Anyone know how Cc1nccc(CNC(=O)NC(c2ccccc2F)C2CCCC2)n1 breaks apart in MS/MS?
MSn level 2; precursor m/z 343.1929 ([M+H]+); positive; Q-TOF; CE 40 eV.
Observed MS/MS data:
    81.070: 3
    83.060: 10
    95.060: 22
    97.076: 10
    107.061: 20
    109.045: 66
    122.072: 17
    123.079: 7
    124.087: 100
    135.061: 10
    150.066: 31
    177.108: 3
CCS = 184.0
